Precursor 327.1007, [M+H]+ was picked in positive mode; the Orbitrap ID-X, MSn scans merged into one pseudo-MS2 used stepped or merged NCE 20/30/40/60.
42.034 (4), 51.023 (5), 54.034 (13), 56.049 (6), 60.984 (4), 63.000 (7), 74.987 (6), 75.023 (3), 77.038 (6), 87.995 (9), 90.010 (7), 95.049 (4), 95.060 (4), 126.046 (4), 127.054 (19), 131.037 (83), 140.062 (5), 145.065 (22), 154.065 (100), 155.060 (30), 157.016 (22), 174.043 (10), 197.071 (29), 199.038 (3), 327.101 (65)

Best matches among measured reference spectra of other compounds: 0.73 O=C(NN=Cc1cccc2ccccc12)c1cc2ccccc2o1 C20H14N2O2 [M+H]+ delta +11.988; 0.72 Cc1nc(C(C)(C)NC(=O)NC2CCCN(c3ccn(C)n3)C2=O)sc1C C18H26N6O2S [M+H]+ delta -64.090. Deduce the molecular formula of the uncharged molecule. C17H15ClN4O. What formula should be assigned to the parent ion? C17H16ClN4O+. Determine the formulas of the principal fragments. 197.071 C12H9N2O+, 154.065 C11H8N+, 131.037 C5H8ClN2+. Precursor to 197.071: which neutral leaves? C5H7ClN2. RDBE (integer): 12. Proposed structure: Cc1nn(C)c(C(=O)NN=Cc2cccc3ccccc23)c1Cl.
